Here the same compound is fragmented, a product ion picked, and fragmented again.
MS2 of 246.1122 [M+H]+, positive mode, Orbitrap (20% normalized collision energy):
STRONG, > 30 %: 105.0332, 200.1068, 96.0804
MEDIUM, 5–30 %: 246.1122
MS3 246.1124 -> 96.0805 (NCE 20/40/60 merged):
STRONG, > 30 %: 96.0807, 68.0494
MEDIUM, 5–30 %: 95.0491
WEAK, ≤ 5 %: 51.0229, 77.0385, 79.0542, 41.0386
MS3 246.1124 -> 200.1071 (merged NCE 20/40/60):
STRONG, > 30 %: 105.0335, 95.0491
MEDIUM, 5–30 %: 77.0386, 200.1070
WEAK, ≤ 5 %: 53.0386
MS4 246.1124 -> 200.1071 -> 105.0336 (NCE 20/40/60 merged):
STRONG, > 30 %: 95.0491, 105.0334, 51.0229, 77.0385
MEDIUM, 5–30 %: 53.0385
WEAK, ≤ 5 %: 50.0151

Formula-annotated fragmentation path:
C14H16NO3+ -(C8H6O3)-> C6H10N+
C14H16NO3+ -(CH2O2)-> C13H14NO+ -(C6H9N)-> C7H5O+
formula	C14H15NO3
smiles	O=C(O)C1C2CCC(C2)N1C(=O)c1ccccc1
